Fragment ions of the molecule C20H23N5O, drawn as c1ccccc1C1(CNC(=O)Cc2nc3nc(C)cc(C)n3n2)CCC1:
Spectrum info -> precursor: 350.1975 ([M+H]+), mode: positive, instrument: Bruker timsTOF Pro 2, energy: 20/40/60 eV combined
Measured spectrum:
strong (>30%): 91.0548 350.1996
medium (5-30%): 107.0611 161.0828 188.0941 189.0786 206.1045
